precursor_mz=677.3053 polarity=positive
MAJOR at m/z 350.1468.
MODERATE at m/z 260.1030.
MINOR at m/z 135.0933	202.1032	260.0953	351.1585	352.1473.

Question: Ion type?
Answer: [2M+Na]+
Question: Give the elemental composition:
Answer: C18H21N3O3
Question: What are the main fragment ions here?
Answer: 350.1468 C18H21N3NaO3+; 260.1030 C13H14N3O3+
Question: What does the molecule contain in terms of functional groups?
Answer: amide, benzene ring, pyrimidine
Question: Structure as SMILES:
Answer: Cc1cc(Oc2ncccn2)ccc1NC(=O)COC1CCCC1
Question: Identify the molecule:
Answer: 2-(cyclopentyloxy)-N-[2-methyl-4-(pyrimidin-2-yloxy)phenyl]acetamide
Question: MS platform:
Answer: Bruker timsTOF Pro 2
Question: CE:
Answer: 60 eV
Question: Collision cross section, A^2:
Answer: 266.3
